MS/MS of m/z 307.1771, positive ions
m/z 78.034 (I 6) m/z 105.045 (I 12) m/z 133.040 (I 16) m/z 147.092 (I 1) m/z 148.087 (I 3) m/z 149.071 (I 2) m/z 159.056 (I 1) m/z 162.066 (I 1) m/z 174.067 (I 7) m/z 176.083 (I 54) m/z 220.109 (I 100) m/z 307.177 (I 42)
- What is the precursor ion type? [M+H]+
- What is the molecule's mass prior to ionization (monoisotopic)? 306.1692
- Possible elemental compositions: C15H22N4O3 (+2.1 ppm), C13H24F2N4S (+2.8 ppm), C14H27ClN2O3 (-3.9 ppm); 15 CHNOPSFCl formulas within 10 ppm
- Elemental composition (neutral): C15H22N4O3
- functional_groups: urea, pyridine, morpholine
- What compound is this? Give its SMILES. N1(c2ccc(NC(=O)N3CCOCC3)c(C)n2)CCOCC1
- Identity: N-[2-methyl-6-(morpholin-4-yl)pyridin-3-yl]morpholine-4-carboxamide
- Which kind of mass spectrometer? Bruker timsTOF Pro 2
- Energy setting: stepped 20/40/60 eV
- Collision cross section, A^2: 180.1
